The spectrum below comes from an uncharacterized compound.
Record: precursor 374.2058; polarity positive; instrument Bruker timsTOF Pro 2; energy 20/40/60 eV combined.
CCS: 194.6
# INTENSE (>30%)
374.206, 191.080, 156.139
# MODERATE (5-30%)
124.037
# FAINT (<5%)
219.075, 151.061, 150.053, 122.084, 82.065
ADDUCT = [M+H]+
FORMULA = C18H26F3N3O2
GROUPS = amide; piperidine; pyrazole; trifluoromethyl
SMILES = Cc1nn(CC(F)(F)F)c(C)c1CC(=O)N1CCC(C2CCOC2)CC1
NAME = 2-[3,5-dimethyl-1-(2,2,2-trifluoroethyl)-1H-pyrazol-4-yl]-1-[4-(oxolan-3-yl)piperidin-1-yl]ethan-1-one
